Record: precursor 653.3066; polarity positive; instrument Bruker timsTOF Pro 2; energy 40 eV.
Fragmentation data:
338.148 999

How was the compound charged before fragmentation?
[2M+Na]+
Exact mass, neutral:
315.1583
Molecular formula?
C17H21N3O3
Note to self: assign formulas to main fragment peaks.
338.148 C17H21N3NaO3+
rdbe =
9
